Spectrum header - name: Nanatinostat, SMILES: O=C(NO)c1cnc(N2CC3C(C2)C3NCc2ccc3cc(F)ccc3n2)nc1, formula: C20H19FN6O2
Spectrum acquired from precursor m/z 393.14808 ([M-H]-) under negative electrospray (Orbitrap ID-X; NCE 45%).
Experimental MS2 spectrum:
m/z: 57.99297, y: 100, id: CNO2-
m/z: 121.05153, y: 7, id: C5H5N4-
m/z: 205.07251, y: 5, id: C9H9N4O2-
m/z: 41.99814, y: 5, id: CNO-
m/z: 165.04102, y: 4, id: C6H5N4O2-
